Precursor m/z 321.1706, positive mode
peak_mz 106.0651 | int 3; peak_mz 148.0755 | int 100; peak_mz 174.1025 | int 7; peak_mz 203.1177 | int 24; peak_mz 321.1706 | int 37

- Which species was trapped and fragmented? [M+H]+
- Which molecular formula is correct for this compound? C19H20N4O
- Number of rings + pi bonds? 12
- Enter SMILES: CC(=O)Nc1ccc(CN2CC(n3cnc4ccccc43)C2)cc1
- Which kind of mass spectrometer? Orbitrap ID-X
- Which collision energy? 20% (normalized)
